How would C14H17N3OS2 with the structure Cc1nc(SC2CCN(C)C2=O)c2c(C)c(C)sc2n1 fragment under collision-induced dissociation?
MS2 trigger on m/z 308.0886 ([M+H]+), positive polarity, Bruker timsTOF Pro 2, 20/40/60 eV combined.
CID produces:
<pre>
	308.091 100
	277.048 3
	275.110 5
	249.052 4
	219.060 4
	210.029 23
	209.021 12
	195.005 9
	177.049 30
	152.052 3
	150.038 5
	98.061 3
</pre>
